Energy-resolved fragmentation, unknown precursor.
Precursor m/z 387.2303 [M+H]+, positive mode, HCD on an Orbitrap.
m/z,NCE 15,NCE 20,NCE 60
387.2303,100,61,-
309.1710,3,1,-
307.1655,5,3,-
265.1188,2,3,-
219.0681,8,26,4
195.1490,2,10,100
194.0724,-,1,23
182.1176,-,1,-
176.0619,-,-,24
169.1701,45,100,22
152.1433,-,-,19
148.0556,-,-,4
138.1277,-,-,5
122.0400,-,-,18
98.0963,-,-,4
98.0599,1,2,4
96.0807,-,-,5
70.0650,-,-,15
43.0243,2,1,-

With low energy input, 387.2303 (C20H28FN6O+) is the prominent product ion; with high energy input, 195.1490 (C11H19N2O+) is.
Question: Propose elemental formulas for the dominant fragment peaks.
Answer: 219.0681 C10H8FN4O+; 195.1490 C11H19N2O+; 176.0619 C9H7FN3+; 169.1701 C10H21N2+; 152.1433 C10H18N+; 70.0650 C4H8N+
Question: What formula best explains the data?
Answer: C20H27FN6O
Question: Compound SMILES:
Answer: CN1CCC(C2CCN(C(=O)NCc3nc(-c4ccc(F)cc4)n[nH]3)C2)CC1
Question: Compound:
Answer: N-{[3-(4-fluorophenyl)-1H-1,2,4-triazol-5-yl]methyl}-3-(1-methylpiperidin-4-yl)pyrrolidine-1-carboxamide
